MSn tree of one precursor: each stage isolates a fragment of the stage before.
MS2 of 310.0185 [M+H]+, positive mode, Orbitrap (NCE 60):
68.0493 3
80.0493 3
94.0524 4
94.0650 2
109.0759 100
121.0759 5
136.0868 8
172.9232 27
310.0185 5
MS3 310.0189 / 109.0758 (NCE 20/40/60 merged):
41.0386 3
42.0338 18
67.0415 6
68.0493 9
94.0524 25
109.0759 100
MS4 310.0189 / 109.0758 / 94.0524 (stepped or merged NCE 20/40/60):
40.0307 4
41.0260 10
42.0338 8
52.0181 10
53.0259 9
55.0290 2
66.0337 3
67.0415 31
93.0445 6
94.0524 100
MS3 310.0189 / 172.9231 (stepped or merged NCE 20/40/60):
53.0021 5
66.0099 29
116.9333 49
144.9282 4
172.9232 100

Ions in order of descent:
C12H13BrN3O2+, minus C6H4BrNO2 gives C6H9N2+, minus CH3 gives C5H6N2+
C12H13BrN3O2+, minus C7H11N3 gives C5H2BrO2+
- what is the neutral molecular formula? C12H12BrN3O2
- Elucidated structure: c1nc2c(n1C)CN(C(=O)c1ccc(Br)o1)CC2
- What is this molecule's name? 5-(5-BROMOFURAN-2-CARBONYL)-3-METHYL-3H,4H,5H,6H,7H-IMIDAZO[4,5-C]PYRIDINE
